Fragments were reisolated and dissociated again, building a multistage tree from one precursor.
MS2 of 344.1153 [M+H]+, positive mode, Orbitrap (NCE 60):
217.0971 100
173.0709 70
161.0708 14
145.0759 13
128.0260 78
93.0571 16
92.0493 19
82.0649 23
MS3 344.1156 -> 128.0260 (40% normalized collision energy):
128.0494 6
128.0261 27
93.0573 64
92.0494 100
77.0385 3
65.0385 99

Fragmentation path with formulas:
C18H19ClN3O2+ -(C12H12N2O2)-> C6H7ClN+
Question: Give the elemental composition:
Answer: C18H18ClN3O2
Question: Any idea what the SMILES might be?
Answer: O=C(Nc1cccc(N2CCCCC2=O)c1)Nc1ccccc1Cl
